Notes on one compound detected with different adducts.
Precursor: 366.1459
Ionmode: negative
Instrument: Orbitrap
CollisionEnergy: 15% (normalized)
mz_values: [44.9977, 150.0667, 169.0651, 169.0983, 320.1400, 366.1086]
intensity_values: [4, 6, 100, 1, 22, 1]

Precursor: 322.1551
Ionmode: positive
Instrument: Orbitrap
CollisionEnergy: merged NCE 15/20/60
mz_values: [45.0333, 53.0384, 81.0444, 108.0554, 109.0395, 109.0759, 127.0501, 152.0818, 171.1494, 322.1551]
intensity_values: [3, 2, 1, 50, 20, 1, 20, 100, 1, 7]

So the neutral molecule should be 321.1477 from 366.1459 as [M+HCOO]-, 321.1478 from 322.1551 as [M+H]+.
Q: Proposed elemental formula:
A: C19H19N3O2
Q: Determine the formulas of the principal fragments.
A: from the [M+HCOO]- precursor, 320.1400 C19H18N3O2-, 169.0651 C12H9O-, 150.0667 C7H8N3O-
Q: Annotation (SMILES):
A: Cc1cc(C(=O)NCCOc2ccccc2-c2ccccc2)n[nH]1
